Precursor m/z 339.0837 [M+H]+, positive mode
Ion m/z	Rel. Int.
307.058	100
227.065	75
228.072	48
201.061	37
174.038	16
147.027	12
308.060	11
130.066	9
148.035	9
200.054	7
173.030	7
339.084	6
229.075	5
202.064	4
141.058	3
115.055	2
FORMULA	C15H18N2O3S2
PRECURSOR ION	C15H19N2O3S2+
NEUTRAL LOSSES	CH4O (methanol) to 307.058
SMILES	c1cc(-c2csc(C(C)OC)n2)cc2c1N(S(C)(=O)=O)CC2
INSTRUMENT	Bruker timsTOF Pro 2
COLLISION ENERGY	20/40/60 eV combined
CCS	181.9
